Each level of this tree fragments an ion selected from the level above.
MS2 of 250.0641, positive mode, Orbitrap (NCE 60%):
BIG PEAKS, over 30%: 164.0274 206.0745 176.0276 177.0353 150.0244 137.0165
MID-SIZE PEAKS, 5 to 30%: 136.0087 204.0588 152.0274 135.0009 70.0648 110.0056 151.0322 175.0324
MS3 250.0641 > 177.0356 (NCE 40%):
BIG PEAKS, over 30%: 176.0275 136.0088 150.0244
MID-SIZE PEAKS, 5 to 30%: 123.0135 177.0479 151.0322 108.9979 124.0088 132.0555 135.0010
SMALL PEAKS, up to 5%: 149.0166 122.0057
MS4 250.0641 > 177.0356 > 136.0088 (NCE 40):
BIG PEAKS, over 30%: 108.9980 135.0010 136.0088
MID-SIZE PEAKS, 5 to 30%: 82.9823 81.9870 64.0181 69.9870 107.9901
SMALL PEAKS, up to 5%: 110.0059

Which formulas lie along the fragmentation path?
C11H12N3O2S+ -(C3H5O2)-> C8H7N3S+ -(C2H3N)-> C6H4N2S+
1. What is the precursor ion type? [M+H]+
2. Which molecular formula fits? C11H11N3O2S
3. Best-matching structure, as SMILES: O=C(O)C1CCCN1c1ncnc2sccc12
